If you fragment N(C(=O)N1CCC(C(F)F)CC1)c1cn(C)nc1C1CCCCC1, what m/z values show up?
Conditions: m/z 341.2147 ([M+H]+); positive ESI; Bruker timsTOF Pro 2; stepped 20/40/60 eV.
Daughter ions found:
major, >30% | 206.130 / 341.215
moderate, 5-30% | 124.051 / 136.094
minor, <5% | 83.086
Collision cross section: 188.8
